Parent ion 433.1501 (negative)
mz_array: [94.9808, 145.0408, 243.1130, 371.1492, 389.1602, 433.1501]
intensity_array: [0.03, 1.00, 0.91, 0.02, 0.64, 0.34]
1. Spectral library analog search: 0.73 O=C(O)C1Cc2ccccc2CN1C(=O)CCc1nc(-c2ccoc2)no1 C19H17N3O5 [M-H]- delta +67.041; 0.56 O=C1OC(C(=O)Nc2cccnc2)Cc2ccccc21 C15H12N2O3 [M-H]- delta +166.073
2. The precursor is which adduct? [M-H]-
3. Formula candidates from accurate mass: C17H33Cl2FN2O3S (+0.2 ppm), C12H24F2N6O9 (+0.2 ppm), C23H30O4S2 (-2.7 ppm), C25H24FN2O2P (+3.3 ppm), C23H22N4O5 (-3.8 ppm); 106 CHNOPSFCl formulas within 5 ppm
4. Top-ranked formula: C23H22N4O5
5. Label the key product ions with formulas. 389.1602 C22H21N4O3-, 243.1130 C14H15N2O2-, 145.0408 C8H5N2O-
6. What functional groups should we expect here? carboxylic acid; lactam; alcohol; secondary amine; benzene ring; pyrimidine
7. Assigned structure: CC1(C)NC2N(C1=O)c1ccccc1C2(O)CC(C(=O)O)n1cnc2ccccc2c1=O
8. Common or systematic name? Tryptoquivaline Q
9. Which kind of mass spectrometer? Orbitrap ID-X
10. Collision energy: NCE 20%
